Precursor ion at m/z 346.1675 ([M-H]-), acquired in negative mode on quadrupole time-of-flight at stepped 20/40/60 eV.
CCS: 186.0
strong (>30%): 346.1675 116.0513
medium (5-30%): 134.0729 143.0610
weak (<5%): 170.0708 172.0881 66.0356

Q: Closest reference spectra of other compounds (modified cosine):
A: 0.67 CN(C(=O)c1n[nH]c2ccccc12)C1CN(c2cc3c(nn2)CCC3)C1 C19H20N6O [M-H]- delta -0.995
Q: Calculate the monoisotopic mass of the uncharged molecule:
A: 347.1746
Q: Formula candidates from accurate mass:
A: C20H21N5O (+0.5 ppm), C20H29NS2 (+1.8 ppm), C12H25F4N5S (-5.5 ppm), C9H27Cl2N9O (+9.3 ppm); 39 CHNOPSFCl formulas within 10 ppm
Q: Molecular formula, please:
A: C20H21N5O
Q: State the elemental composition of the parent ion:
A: C20H20N5O-
Q: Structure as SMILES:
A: c1(NC2CCOC2c2ccnn2-c2ccccc2)ccnc(C2CC2)n1
Q: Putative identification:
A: rac-2-cyclopropyl-N-[(2R,3R)-2-(1-phenyl-1H-pyrazol-5-yl)oxolan-3-yl]pyrimidin-4-amine
